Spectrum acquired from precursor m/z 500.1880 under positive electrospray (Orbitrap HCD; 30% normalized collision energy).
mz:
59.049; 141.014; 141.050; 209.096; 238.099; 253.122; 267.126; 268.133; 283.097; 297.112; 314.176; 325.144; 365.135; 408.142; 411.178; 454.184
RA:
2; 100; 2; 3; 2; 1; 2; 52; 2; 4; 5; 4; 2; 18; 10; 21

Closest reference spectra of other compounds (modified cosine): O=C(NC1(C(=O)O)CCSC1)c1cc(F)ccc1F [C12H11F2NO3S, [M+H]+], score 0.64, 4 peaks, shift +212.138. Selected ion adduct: [M+H]+. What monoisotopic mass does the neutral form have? 499.1806. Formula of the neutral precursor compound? C27H27F2NO6. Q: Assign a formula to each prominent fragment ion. 454.184 C26H26F2NO4+, 408.142 C24H20F2NO3+, 268.133 C17H18NO2+. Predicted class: Amino acids, peptides, and analogues. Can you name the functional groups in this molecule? carboxylic acid; amide; methoxy; benzene ring; aryl fluoride. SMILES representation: CCOCc1cc(OC)c(-c2ccc(CC(NC(=O)c3c(F)cccc3F)C(=O)O)cc2)c(OC)c1. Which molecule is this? Firategrast.
